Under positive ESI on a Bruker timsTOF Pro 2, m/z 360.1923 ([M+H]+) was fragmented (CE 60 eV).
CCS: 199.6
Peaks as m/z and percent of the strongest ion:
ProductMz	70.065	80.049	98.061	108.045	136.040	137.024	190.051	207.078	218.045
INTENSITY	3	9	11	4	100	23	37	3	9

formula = C19H25N3O4
groups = amide; lactam; phenol; benzene ring
smiles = CN1CC(C(=O)Nc2ccc(C(=O)NC3CCCCC3)c(O)c2)CC1=O
